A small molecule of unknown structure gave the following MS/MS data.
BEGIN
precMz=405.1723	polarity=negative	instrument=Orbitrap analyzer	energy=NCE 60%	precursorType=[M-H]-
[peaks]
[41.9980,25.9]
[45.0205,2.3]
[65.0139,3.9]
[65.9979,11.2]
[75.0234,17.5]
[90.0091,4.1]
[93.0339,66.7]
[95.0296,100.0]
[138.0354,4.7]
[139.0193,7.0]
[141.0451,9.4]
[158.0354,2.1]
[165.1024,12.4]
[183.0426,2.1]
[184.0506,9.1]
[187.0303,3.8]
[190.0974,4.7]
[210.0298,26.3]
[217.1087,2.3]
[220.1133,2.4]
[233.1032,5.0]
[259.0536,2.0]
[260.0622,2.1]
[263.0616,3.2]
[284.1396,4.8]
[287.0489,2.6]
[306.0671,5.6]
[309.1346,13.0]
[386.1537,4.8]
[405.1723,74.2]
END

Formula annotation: C23H23FN4O2. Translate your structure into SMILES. C1CCCCN(C(=O)c2cnn(-c3ccccc3)c2NC(=O)c2cccc(F)c2)C1.
